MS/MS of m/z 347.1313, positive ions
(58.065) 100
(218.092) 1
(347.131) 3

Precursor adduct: [M+H]+
Calculate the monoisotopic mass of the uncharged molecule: 346.1241
Candidate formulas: C13H21F3O7 (+0.2 ppm), C17H16F2N4O2 (-0.3 ppm), C9H18ClF3N8O (-1.1 ppm); 43 CHNOPSFCl formulas within 5 ppm
Molecular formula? C17H16F2N4O2
Fragment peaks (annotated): 58.065 C3H8N+
Motif-indicating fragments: 58.065 = dimethyliminium
Canonical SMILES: CN(C)Cc1noc2ccc(NC(=O)Nc3c(F)cccc3F)cc12
Instrument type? Orbitrap ID-X
Which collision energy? 30% (normalized)
